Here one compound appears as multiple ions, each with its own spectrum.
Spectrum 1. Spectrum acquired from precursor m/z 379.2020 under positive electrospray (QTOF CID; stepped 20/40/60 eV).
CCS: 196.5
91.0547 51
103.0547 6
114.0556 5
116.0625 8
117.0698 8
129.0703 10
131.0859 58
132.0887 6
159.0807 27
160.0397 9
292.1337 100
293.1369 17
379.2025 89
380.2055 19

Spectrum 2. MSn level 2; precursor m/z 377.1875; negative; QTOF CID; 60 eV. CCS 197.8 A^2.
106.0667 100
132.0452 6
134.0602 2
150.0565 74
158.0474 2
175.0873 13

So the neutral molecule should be 378.1947 from 379.2020 as [M+H]+, 378.1948 from 377.1875 as [M-H]-.
{"formula": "C23H26N2O3", "fragments": "from the [M-H]- precursor, 175.0873 C10H11N2O-; 132.0452 C8H6NO-; 106.0667 C7H8N-", "smiles": "Cc1c(NC(=O)C2(Cc3ccccc3)CC2)cccc1C(=O)N1CCOCC1"}
